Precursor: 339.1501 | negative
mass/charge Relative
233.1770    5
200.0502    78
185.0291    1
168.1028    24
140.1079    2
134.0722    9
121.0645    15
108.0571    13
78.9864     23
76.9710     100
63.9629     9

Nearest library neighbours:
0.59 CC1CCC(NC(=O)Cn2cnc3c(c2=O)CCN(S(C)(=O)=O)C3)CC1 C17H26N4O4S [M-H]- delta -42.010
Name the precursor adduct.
[M-H]-
Candidate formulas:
C15H30ClO4P (+1.0 ppm), C15H24N4O3S (+1.4 ppm), C13H26FN2O5P (+3.1 ppm), C12H26Cl2N6O (+8.4 ppm); 46 CHNOPSFCl formulas within 10 ppm
Which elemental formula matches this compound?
C15H24N4O3S
Formula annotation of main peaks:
200.0502 C7H10N3O2S-, 121.0645 C8H9O-, 108.0571 C5H6N3-, 78.9864 CH3O2S-, 76.9710 CHO2S-
SMILES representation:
CC1CCCCC1NC(=O)CS(=O)(=O)c1nnc(C2CC2)n1C
Instrument:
Bruker timsTOF Pro 2
Energy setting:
40 eV
Collision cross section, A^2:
184.3
